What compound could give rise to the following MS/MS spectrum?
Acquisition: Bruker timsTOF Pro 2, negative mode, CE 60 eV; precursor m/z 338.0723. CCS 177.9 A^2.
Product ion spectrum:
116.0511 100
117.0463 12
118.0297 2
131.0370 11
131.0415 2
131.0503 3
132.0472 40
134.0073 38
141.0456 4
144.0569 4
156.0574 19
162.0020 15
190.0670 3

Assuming [M-H]-, what neutral mass results? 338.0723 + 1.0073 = 339.0796 Da.
formula_candidates=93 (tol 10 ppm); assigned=C16H13N5O2S; error=+1.7 ppm; rdbe=13
Consistent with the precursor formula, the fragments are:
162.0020 C8H4NOS-, loss of C8H8N4O
144.0569 C8H6N3-, loss of C8H6N2O2S
134.0073 C7H4NS-, loss of C9H8N4O2
116.0511 C8H6N-, loss of C8H6N4O2S
Hence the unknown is Cc1cc(C#N)ccc1S(=O)(=O)Nc1ncn(-c2ccccc2)n1, corresponding to C16H13N5O2S.
